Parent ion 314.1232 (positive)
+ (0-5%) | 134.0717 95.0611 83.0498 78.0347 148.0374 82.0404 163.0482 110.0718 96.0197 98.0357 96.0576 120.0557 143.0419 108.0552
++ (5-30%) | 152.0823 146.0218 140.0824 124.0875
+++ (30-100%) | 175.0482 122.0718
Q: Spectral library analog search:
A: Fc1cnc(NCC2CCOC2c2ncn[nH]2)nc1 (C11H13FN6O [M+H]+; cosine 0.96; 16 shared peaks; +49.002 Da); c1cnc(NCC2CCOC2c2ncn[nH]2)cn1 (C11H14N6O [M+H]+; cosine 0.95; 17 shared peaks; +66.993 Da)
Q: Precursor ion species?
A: [M+H]+
Q: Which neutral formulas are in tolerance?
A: C8H20FN7OS2 (+1.4 ppm), C13H14F3N5O (+2.8 ppm), C12H25Cl2N3S (+4.1 ppm); 36 CHNOPSFCl formulas within 10 ppm
Q: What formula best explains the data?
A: C13H14F3N5O
Q: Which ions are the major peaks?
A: 175.0482 C7H6F3N2+, 152.0823 C7H10N3O+, 146.0218 C6H3F3N+, 140.0824 C6H10N3O+, 122.0718 C6H8N3+
Q: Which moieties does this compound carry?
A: pyridine, trifluoromethyl
Q: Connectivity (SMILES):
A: FC(F)(F)c1ccc(NCC2CCOC2c2ncn[nH]2)nc1
Q: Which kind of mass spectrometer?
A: Bruker timsTOF Pro 2
Q: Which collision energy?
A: 40 eV
Q: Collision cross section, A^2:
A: 166.1
